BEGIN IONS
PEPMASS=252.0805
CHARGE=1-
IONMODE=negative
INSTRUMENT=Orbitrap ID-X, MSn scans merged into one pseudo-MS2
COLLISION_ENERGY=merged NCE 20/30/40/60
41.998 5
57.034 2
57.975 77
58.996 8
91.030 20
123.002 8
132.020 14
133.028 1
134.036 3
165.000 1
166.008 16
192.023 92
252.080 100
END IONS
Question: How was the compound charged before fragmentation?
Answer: [M-H]-
Question: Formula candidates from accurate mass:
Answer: C6H16ClN7S (+0.5 ppm), C9H17FNO4P (-0.6 ppm), C11H15N3O2S (-2.8 ppm), C13H16ClNO2 (+3.2 ppm), C12H16NO3P (+3.9 ppm); 9 CHNOPSFCl formulas within 5 ppm
Question: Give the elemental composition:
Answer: C11H15N3O2S
Question: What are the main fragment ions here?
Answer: 192.023 C8H6N3OS-, 166.008 C6H4N3OS-, 41.998 CNO-
Question: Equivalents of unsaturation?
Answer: 6
Question: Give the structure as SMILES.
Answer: CC(C)OCCn1c(=S)[nH]c(=O)c2[nH]ccc21
Question: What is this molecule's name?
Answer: Verdiperstat
